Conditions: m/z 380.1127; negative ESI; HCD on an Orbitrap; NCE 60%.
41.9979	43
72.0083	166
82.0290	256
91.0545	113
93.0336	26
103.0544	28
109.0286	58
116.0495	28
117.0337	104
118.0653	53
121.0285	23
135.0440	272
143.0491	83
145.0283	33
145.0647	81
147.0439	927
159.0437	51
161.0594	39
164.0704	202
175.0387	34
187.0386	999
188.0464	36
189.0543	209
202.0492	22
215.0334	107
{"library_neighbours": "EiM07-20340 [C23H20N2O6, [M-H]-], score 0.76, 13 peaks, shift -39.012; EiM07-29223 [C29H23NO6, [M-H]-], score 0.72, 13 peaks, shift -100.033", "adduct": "[M-H]-", "candidate_formulas": "C21H19NO6 (-3.3 ppm), C16H23Cl2F2N3O (+3.5 ppm), C15H23ClF2N3O2P (+4.0 ppm), C9H16F5N7O4 (+4.2 ppm); 62 CHNOPSFCl formulas within 5 ppm", "formula": "C21H19NO6", "fragments": "187.0386 C11H7O3-, 147.0439 C9H7O2-, 135.0440 C8H7O2-", "class": "Organic acids and derivatives / Carboxylic acids and derivatives", "smiles": "Cc1c(CC(=O)NC(Cc2ccccc2)C(=O)O)c(=O)oc2cc(O)ccc12", "name": "EiM07-28439"}
